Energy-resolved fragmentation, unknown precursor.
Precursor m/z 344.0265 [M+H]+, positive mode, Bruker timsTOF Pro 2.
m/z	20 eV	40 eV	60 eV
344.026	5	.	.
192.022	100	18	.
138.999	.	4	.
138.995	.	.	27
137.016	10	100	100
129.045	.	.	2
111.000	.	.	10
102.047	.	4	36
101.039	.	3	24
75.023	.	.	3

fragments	192.022 C10H7ClNO+
formula	C16H10ClN3O2S
smiles	O=c1c2sccc2ncn1Cc1ncc(-c2ccc(Cl)cc2)o1
